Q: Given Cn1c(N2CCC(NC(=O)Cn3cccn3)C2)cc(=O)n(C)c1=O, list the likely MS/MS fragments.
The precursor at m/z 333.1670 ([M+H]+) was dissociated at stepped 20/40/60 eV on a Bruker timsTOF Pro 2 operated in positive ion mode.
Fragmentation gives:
81.0461 (6), 82.0298 (5), 94.0663 (3), 151.0876 (11), 168.0775 (3), 178.0981 (2), 195.1249 (8), 208.1089 (36), 276.1462 (3), 333.1679 (100)
Collision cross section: 171.0
